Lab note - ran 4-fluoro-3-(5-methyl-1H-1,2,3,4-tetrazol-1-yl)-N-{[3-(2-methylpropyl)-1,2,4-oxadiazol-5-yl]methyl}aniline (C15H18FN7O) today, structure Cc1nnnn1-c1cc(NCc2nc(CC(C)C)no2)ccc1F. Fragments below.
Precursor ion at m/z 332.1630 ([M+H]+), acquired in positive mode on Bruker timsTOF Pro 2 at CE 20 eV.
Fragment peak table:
strong (>30%): 158.0721 178.0783 [C9H9FN3+]
medium (5-30%): 125.0719 [C6H9N2O+] 131.0609 160.0879 165.0702 176.0628 [C9H7FN3+] 201.0775 289.1460 332.1631 [C15H19FN7O+]
weak (<5%): 69.0087 [C2HN2O+] 99.0925 [C5H11N2+] 127.0882 [C6H11N2O+] 150.0593
CCS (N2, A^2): 182.0
